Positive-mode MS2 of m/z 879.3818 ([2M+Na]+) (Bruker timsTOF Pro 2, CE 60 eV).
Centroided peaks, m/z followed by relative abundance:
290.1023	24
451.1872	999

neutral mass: 428.1961
precursor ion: C48H48N12NaO4+
formula: C24H24N6O2
smiles: CC(=O)Nc1cccc(C(C)N(Cc2ccccc2)C(=O)c2nc3nccc(C)n3n2)c1
name: N-benzyl-N-[1-(3-acetamidophenyl)ethyl]-7-methyl-[1,2,4]triazolo[1,5-a]pyrimidine-2-carboxamide
